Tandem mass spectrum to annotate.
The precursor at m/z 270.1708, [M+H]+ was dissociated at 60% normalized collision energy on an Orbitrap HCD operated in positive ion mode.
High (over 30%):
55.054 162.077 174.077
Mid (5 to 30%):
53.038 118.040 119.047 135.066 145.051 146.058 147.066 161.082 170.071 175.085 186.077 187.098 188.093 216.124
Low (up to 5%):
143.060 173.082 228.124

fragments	188.093 C9H10N5+; 175.085 C8H9N5+; 174.077 C8H8N5+; 162.077 C7H8N5+; 147.066 C7H7N4+; 146.058 C7H6N4+; 145.051 C7H5N4+; 55.054 C4H7+
formula	C15H19N5
rdbe	9
smiles	c12ncnc(N(CC3CC3)CC3CC3)c1ccc(N)n2
